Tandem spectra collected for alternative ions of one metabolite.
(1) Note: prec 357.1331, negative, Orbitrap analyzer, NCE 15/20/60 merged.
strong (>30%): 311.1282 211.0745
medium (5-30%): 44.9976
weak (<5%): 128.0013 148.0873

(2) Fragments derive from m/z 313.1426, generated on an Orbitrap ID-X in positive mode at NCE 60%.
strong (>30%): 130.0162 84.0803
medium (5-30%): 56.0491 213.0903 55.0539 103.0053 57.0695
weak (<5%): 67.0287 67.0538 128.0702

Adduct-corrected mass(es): 312.1349 from 357.1331 as [M+HCOO]-, 312.1353 from 313.1426 as [M+H]+.
Formula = C14H21ClN4O2
Fragments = from the [M+HCOO]- precursor, 311.1282 C14H20ClN4O2-, 44.9976 CHO2-
Smiles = CC(C)(C)OC(=O)N1CCC(Nc2cc(Cl)ncn2)CC1
